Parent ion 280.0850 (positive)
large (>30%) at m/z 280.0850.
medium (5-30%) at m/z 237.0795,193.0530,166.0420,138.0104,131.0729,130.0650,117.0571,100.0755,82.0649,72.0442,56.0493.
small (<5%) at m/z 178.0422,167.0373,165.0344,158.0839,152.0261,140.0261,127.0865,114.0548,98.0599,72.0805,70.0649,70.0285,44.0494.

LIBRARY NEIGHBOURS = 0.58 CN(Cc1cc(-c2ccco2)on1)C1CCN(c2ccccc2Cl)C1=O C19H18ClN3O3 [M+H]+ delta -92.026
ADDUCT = [M+H]+
CANDIDATE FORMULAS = C5H16Cl2FN7O (-0.1 ppm), C13H14ClN3O2 (+1.0 ppm), C12H14N3O3P (+1.6 ppm), C8H17ClF3N3S (-2.4 ppm), C8H15Cl2N7 (+4.0 ppm); 16 CHNOPSFCl formulas within 5 ppm
FORMULA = C13H14ClN3O2
DIAGNOSTIC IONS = 100.0755 = methylene-morpholinium
SMILES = O=C1N=C(N2CCOCC2)CN1c1ccc(Cl)cc1
NAME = Imepitoin
INSTRUMENT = Orbitrap ID-X
COLLISION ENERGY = stepped or merged NCE 20/45/60
